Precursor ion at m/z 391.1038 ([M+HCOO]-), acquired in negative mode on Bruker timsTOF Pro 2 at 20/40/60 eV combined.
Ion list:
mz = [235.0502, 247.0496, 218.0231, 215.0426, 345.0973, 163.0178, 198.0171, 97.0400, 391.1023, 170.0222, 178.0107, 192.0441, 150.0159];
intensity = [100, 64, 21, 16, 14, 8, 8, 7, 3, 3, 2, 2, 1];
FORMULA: C14H14F4N4O2
SMILES: Cc1noc(CCNC(=O)NCc2ccc(F)cc2C(F)(F)F)n1
